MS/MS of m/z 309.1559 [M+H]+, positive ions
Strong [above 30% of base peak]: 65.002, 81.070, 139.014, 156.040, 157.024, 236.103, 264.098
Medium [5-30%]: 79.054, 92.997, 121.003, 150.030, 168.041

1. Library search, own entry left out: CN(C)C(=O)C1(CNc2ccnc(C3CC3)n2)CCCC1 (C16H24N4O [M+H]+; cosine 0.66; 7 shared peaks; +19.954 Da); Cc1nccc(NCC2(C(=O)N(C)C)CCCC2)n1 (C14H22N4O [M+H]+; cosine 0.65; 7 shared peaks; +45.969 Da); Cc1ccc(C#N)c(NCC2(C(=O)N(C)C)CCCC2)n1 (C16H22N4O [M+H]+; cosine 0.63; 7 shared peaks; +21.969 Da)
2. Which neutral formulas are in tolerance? C14H20N4O4 (+0.5 ppm), C7H17F5N8 (-3.3 ppm), C16H27Cl2F (+4.0 ppm); 14 CHNOPSFCl formulas within 5 ppm
3. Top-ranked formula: C14H20N4O4
4. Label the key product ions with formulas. 264.098 C12H14N3O4+, 236.103 C11H14N3O3+, 139.014 C5H3N2O3+
5. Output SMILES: CN(C)C(=O)C1(CNC(=O)c2cc(C(=O)O)[nH]n2)CCCC1
6. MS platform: Orbitrap ID-X, MSn scans merged into one pseudo-MS2
7. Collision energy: stepped or merged NCE 15/20/40/60
